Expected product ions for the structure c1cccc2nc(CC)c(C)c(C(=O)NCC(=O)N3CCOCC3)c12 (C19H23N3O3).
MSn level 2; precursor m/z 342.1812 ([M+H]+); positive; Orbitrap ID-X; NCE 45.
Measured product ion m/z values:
tall [above 30% of base peak] | 198.092, 227.118
medium [5-30%] | 69.033, 171.104
short [below 5%] | 170.097
